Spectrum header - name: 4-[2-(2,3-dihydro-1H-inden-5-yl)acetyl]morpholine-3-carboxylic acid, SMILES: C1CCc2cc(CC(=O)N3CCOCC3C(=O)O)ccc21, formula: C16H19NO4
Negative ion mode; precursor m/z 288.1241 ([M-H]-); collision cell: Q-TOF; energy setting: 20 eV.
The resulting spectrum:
m/z 288.1253  6 = C16H18NO4- | 244.1340  4 = C15H18NO2- | 175.0762  12 = C11H11O2- | 157.0656  11 = C11H9O- | 131.0863  15 = C10H11- | 130.0506  100 = C5H8NO3-.
Ion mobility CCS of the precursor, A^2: 175.9
